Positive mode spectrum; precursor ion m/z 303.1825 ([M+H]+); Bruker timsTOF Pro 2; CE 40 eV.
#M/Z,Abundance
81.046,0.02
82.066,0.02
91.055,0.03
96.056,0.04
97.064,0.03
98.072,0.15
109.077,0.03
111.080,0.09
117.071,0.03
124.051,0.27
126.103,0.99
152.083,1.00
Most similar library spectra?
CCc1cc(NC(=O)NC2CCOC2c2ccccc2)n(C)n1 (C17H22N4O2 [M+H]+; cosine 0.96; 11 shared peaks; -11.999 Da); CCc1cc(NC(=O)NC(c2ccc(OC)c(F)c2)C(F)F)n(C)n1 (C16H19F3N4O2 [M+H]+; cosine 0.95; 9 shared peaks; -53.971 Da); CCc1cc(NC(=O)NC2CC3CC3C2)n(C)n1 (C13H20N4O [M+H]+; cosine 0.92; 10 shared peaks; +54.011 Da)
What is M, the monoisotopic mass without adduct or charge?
302.1743
What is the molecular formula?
C16H22N4O2
Anyone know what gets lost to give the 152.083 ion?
C9H13NO
Any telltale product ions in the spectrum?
91.055 = benzyl/tropylium
Identify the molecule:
3-(3-ethyl-1-methyl-1H-pyrazol-5-yl)-1-[(2S)-1-hydroxy-3-phenylpropan-2-yl]urea
SMILES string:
CCc1cc(NC(=O)NC(CO)Cc2ccccc2)n(C)n1
